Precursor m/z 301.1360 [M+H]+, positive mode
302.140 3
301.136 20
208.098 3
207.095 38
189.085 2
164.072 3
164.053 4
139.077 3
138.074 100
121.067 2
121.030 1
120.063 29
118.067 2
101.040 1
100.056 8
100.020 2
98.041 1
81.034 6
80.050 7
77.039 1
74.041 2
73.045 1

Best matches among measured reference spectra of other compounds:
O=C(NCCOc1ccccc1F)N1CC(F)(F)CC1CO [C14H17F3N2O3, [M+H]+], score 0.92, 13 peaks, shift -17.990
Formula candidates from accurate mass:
C14H18F2N2O3 (+0.6 ppm), C10H17FN8S (+2.1 ppm), C12H26ClO4P (+10.0 ppm); 38 CHNOPSFCl formulas within 10 ppm
Proposed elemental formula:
C14H18F2N2O3
Top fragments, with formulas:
207.095 C8H13F2N2O2+, 164.053 C6H8F2NO2+, 138.074 C5H10F2NO+, 120.063 C5H8F2N+, 100.056 C5H7FN+, 81.034 C5H5O+
Putative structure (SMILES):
c1ccccc1OCCNC(=O)N1CC(F)(F)CC1CO
MS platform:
Bruker timsTOF Pro 2
CE:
stepped 20/40/60 eV
CCS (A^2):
168.2
